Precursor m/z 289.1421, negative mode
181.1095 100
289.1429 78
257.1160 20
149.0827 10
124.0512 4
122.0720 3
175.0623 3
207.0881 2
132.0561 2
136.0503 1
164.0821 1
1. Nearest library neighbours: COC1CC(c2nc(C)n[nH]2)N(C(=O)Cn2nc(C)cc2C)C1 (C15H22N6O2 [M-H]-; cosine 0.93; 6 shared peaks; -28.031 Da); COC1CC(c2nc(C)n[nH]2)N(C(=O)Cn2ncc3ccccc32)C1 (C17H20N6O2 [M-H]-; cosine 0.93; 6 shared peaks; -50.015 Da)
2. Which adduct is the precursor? [M-H]-
3. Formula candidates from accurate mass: C15H21F3O2 (0.0 ppm), C13H18N6O2 (+0.9 ppm), C10H19FN6O3 (-3.1 ppm), C7H20F2N6O4 (-7.0 ppm), C15H27ClOS (+7.8 ppm); 22 CHNOPSFCl formulas within 10 ppm
4. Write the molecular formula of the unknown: C13H18N6O2
5. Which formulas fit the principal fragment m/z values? 257.1160 C12H13N6O-, 181.1095 C8H13N4O-, 149.0827 C7H9N4-
6. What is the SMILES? O(C)C1CC(c2nc(C)n[nH]2)N(C(=O)c2cn[nH]c2C)C1
7. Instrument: Bruker timsTOF Pro 2
8. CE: 20 eV
9. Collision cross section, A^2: 171.3
